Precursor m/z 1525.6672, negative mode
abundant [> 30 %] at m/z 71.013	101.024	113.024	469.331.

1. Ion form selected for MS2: [M-H]-
2. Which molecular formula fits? C70H110O36
3. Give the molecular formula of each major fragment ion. 113.024 C5H5O3-, 101.024 C4H5O3-, 71.013 C3H3O2-
4. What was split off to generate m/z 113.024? C65H104O33
5. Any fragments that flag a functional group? 113.024 = hexuronic-acid or hexose ring fragment
6. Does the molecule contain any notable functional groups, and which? carboxylic acid; ester; aldehyde; alcohol; glycoside
7. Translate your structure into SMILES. O(C1OC(C)C(O)C(O)C1O)C1C(O)C(OC(=O)C23CCC(C)(C)CC2C2=CCC4C5(C)CCC(OC6OC(C(=O)O)C(O)C(OC7OCC(O)C(O)C7O)C6OC6OC(CO)C(O)C(O)C6O)C(C)(C=O)C5CCC4(C)C2(C)CC3O)OC(C)C1OC1OC(C)C(OC2OCC(O)C(O)C2O)C(O)C1O
8. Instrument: Orbitrap ID-X
9. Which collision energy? merged NCE 20/45/60
